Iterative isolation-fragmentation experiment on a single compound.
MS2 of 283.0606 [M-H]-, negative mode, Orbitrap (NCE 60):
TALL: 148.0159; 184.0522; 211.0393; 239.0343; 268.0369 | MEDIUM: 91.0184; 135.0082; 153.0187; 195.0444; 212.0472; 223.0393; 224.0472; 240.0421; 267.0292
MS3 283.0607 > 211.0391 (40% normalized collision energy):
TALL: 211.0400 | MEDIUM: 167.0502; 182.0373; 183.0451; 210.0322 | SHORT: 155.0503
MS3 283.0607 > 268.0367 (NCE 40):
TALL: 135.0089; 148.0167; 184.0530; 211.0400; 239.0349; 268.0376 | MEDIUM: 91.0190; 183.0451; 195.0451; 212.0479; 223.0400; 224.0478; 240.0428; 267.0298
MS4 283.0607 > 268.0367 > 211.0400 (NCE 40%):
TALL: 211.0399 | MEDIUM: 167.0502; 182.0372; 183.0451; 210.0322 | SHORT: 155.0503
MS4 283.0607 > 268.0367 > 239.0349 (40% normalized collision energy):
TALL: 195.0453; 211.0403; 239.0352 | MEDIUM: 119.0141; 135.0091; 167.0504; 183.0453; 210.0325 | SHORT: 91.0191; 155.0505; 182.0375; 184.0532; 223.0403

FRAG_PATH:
C16H11O5- -(CH3)-> C15H8O5- -(CHO)-> C14H7O4-
Assigned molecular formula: C16H12O5
State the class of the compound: Isoflavonoids
Name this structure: 3'-Methoxydaidzein
Give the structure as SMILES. COc1cc(-c2coc3cc(O)ccc3c2=O)ccc1O
